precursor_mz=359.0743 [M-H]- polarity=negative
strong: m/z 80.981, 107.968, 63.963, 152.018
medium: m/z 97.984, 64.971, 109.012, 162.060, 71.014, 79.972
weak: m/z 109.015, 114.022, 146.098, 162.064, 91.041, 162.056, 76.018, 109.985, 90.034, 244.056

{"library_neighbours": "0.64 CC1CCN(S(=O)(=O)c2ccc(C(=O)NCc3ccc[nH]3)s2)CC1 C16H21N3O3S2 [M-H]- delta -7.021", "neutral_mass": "360.0814", "formula": "C14H20N2O5S2", "fragments": "152.018 C7H6NOS-, 107.968 C5OS-, 80.981 C4HS-, 64.971 HO2S-, 63.963 O2S-", "groups": "carboxylic acid, amide, sulfonamide, piperidine, thiophene", "smiles": "CC1CCN(S(=O)(=O)c2ccc(C(=O)NC(C)C(=O)O)s2)CC1", "instrument": "Bruker timsTOF Pro 2", "collision_energy": "60 eV", "ccs": "190.9"}
